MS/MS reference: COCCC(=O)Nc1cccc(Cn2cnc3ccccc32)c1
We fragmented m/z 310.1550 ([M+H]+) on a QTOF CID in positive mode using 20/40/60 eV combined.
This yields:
79.055 : 5 "C6H7+"
91.055 : 19 "C7H7+"
106.066 : 19 "C7H8N+"
120.082 : 21 "C8H10N+"
132.082 : 9 "C9H10N+"
134.061 : 21 "C8H8NO+"
150.092 : 5 "C9H12NO+"
160.076 : 13 "C10H10NO+"
162.092 : 11 "C10H12NO+"
192.102 : 34 "C11H14NO2+"
224.119 : 10 "C14H14N3+"
310.156 : 100 "C18H20N3O2+"
CCS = 177.2
